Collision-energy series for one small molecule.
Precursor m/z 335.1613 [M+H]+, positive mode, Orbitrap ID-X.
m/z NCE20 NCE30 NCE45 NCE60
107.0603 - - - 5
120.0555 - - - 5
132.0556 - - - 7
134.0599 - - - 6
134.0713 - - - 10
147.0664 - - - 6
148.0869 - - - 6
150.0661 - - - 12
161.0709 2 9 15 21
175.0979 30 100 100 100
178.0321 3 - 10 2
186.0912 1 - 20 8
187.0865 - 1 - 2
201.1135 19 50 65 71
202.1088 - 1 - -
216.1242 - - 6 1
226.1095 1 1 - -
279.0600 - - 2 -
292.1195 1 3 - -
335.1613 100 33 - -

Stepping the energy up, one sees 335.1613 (C18H19N6O+) lose its lead to 175.0979 (C9H11N4+).
Formula: C18H18N6O
Smiles: Cc1cc2c(N3CCN(c4nc5ccccc5o4)CC3)nccn2n1
